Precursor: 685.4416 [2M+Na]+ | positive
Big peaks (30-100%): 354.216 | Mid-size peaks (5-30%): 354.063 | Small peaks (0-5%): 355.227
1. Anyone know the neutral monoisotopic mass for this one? 331.2260
2. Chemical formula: C19H29N3O2
3. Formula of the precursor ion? C38H58N6NaO4+
4. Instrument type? Bruker timsTOF Pro 2
5. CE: 40 eV
6. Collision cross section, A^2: 267.1
